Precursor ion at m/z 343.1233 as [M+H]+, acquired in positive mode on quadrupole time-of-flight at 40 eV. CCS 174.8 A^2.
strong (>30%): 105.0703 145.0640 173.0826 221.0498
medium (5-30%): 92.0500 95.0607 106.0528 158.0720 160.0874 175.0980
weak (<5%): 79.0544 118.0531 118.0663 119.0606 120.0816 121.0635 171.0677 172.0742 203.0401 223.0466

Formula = C17H18N4O2S
Rdbe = 11
Groups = sulfonamide; benzene ring; pyridine; pyrazole
Smiles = Cc1ccccc1CS(=O)(=O)NCc1ccc(-n2cccn2)nc1
Name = 1-(2-methylphenyl)-N-{[6-(1H-pyrazol-1-yl)pyridin-3-yl]methyl}methanesulfonamide
